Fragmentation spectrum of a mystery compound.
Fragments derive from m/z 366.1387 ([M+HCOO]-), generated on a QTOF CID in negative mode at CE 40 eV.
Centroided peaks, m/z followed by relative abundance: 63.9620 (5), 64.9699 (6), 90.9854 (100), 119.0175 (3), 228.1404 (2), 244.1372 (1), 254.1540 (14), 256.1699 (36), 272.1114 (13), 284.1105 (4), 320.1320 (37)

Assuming [M+HCOO]-, subtracting the adduct gives 366.1387 - 44.9982 = 321.1405 Da for the neutral.
Filtering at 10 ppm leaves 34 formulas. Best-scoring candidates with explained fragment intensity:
C10H23N7OS2 -0.2 ppm, 100%
C14H24FNO4S -1.6 ppm, 100%
C17H23NO3S +2.0 ppm, 100%
C12H24ClN5OS +4.6 ppm, 100%
C15H20FN5S -5.8 ppm, 100%
No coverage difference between C17H23NO3S and C10H23N7OS2 was observed; formula = C17H23NO3S (+2.0 ppm, RDBE 7).
MS2 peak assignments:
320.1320 C17H22NO3S-, loss of formic acid from the adduct (CH2O2)
284.1105 C17H18NOS-, loss of CH6O4
272.1114 C16H18NOS-, loss of C2H6O4
256.1699 C17H22NO-, loss of CH2O4S
254.1540 C17H20NO-, loss of CH4O4S
90.9854 C2H3O2S-, loss of C16H21NO3
64.9699 HO2S-, loss of C18H23NO3
63.9620 O2S-, loss of C18H24NO3
Spectrum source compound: O=C(NC1CCC(c2ccccc2)CC1)C1CCS(=O)(=O)C1, C17H23NO3S.
